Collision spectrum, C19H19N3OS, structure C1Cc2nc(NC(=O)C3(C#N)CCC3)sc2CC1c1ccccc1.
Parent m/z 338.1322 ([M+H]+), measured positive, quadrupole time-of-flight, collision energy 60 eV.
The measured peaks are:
85.9697 3
91.0549 11
99.0143 6
115.0550 5
126.0257 31
128.0181 7
128.0620 4
129.0703 7
139.0333 7
152.0290 10
153.0126 100
153.0711 8
154.0766 8
155.0858 7
186.0388 3
206.0392 4
243.0950 3
256.0916 8
257.0751 54
292.0912 4
